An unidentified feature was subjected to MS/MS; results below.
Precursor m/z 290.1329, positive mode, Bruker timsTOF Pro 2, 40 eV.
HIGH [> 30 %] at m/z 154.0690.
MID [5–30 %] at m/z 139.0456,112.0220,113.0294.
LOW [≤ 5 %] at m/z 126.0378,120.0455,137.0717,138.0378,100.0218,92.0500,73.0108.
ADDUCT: [M+H]+
FORMULA: C15H19N3OS
SMILES: c1(C)ccc(C(=O)NC(C)(CC)c2nc(C)cs2)cn1
